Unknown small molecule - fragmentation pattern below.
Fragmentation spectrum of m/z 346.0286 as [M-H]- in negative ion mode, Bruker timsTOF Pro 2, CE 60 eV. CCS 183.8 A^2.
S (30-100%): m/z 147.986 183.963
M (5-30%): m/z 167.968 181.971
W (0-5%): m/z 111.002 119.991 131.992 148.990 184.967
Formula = C13H10ClN7OS
Groups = amide, benzene ring, aryl chloride
Smiles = Cn1nnnc1Sc1ccc(Cl)cc1NC(=O)c1cnccn1
